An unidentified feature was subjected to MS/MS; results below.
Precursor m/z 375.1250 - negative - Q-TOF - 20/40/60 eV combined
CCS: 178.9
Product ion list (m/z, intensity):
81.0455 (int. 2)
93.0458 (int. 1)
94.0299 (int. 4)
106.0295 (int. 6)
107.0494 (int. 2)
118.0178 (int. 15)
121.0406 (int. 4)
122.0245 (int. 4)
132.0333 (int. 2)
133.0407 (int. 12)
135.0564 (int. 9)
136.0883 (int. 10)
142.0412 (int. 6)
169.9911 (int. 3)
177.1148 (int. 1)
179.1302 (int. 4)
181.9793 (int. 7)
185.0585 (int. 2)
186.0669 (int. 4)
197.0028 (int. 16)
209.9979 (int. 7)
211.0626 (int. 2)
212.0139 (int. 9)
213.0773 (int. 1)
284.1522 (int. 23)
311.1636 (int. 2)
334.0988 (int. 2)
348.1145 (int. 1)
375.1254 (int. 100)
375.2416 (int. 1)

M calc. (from [M-H]-): 375.1250 + 1.0073 = 376.1323 Da
We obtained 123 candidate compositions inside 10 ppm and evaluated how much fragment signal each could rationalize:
C16H26ClN2O4P +1.1 ppm, 93%
C16H18ClFN8 -1.1 ppm, 95%
C16H20N6O3S +1.4 ppm, 100%
C13H21FN6O4S -1.7 ppm, 99%
Coverage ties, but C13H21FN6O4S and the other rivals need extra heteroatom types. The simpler C16H20N6O3S is right (+1.4 ppm; RDBE 10).
Product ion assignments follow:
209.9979 C7H4N3O3S-, loss of C9H15N3
197.0028 C7H5N2O3S-, loss of C9H14N4
179.1302 C9H15N4-, loss of C7H4N2O3S
136.0883 C7H10N3-, loss of C9H9N3O3S
135.0564 C7H7N2O-, loss of C9H12N4O2S
133.0407 C7H5N2O-, loss of C9H14N4O2S
121.0406 C6H5N2O-, loss of C10H14N4O2S
Assign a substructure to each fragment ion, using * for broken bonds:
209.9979 *N(*)S(=O)(=O)c1cnc2onc(C)c2c1
197.0028 *S(=O)(=O)c1cnc2onc(C)c2c1
179.1302 *N1CCN(CC)C(c2ncc[nH]2)C1
135.0564 *c1cnc2onc(C)c2c1
The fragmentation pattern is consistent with CCN1CCN(S(=O)(=O)c2cnc3onc(C)c3c2)CC1c1ncc[nH]1, formula C16H20N6O3S.
